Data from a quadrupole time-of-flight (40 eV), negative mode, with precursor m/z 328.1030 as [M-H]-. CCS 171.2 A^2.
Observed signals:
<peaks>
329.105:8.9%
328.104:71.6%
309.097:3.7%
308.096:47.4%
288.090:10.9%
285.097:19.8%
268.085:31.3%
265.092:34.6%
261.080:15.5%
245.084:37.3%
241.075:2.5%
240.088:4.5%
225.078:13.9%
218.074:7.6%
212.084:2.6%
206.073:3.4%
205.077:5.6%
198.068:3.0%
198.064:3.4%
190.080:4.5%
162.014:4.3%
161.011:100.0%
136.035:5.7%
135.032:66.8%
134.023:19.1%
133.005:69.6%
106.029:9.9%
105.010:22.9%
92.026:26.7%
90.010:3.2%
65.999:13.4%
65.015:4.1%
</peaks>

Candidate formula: C13H14F3N5O2. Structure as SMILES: CC1CCC(C(F)(F)F)CN1C(=O)c1n[nH]c2c(=O)[nH]cnc12.
